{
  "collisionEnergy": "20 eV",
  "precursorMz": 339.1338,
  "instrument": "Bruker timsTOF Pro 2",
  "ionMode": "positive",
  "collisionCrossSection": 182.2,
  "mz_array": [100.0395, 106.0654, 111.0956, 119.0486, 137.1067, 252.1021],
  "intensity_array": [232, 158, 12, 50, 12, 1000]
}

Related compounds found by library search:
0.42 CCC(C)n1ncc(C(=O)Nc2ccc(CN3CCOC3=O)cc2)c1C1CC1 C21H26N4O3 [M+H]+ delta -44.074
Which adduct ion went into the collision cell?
[M+H]+
Formulas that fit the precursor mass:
C17H20F2N2OS (+0.2 ppm), C19H18N2O4 (-0.4 ppm), C16H25ClF2OS (-5.2 ppm), C9H19ClF4N6O (+6.0 ppm); 72 CHNOPSFCl formulas within 10 ppm
Chemical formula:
C19H18N2O4
SMILES:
O=C(Nc1ccc(CN2CCOC2=O)cc1)C1Cc2ccccc2O1
Which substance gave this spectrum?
N-{4-[(2-oxo-1,3-oxazolidin-3-yl)methyl]phenyl}-2,3-dihydro-1-benzofuran-2-carboxamide
